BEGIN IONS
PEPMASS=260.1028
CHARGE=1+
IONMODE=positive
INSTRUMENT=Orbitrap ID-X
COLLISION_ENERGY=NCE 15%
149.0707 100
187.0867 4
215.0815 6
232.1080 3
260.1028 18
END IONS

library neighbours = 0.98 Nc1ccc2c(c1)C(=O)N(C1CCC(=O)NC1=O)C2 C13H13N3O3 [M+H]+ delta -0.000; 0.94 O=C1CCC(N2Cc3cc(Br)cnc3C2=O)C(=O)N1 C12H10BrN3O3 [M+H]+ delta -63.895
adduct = [M+H]+
candidate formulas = C13H13N3O3 (-0.6 ppm), C7H14N7O2P (+3.3 ppm), C7H19Cl2N5O (-4.4 ppm); 10 CHNOPSFCl formulas within 5 ppm
formula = C13H13N3O3
fragments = 232.1080 C12H14N3O2+, 215.0815 C12H11N2O2+, 187.0867 C11H11N2O+, 149.0707 C8H9N2O+
smiles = Nc1cccc2c1CN(C1CCC(=O)NC1=O)C2=O
name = Lenalidomide
